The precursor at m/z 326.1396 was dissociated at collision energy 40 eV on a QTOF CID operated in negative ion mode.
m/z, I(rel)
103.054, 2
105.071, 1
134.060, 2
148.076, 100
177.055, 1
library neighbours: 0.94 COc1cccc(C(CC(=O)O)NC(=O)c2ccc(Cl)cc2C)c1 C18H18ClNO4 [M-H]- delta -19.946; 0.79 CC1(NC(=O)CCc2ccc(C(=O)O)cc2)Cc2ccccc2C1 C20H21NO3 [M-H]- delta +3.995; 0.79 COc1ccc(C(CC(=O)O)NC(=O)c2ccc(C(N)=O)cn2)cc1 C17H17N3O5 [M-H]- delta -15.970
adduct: [M-H]-
neutral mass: 327.1471
formula: C19H21NO4
groups: carboxylic acid, amide, methoxy, benzene ring
smiles: COc1cccc(C(CC(=O)O)NC(=O)c2ccc(C)c(C)c2)c1
name: 3-[(3,4-dimethylphenyl)formamido]-3-(3-methoxyphenyl)propanoic acid
